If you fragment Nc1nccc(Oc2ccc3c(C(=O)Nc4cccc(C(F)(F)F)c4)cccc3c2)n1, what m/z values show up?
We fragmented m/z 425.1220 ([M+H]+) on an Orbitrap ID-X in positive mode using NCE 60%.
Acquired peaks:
mass/charge, Int., annotation
70.0285, 100, 
115.0541, 20, C9H7+
154.0412, 34, 
160.0368, 19, C7H5F3N+
168.0256, 22, C8H4F2NO+
208.0873, 19, C13H10N3+
236.0824, 55, 
264.0778, 42, C15H10N3O2+
